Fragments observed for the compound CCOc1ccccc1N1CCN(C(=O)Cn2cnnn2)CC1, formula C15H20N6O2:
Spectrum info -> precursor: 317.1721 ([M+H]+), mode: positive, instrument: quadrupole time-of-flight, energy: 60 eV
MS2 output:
large (above 30% of base peak) | 134.0606; 120.0446; 91.0542
medium (5-30%) | 132.0447; 118.0651; 106.0650; 93.0335; 77.0384
Ion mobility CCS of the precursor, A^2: 171.4
